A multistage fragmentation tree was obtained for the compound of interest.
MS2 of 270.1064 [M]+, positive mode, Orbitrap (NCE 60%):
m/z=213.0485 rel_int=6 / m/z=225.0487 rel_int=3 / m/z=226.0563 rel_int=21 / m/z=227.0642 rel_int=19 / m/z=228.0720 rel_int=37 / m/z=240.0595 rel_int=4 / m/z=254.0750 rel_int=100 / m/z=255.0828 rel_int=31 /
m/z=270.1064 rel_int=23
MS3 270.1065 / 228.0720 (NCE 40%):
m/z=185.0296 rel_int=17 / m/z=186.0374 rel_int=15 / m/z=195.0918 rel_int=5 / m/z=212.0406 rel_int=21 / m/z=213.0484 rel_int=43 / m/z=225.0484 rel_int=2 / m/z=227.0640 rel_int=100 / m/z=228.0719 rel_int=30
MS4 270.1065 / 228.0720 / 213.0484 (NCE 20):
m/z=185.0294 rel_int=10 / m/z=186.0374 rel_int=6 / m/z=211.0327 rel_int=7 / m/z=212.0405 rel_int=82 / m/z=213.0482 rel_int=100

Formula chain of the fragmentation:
C15H16N3S+, minus C2H4N gives C13H12N2S+, minus CH3 gives C12H9N2S+
Question: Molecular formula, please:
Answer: C15H16N3S+
Question: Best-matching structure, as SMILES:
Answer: CNc1ccc2nc3ccc(=[N+](C)C)cc-3sc2c1
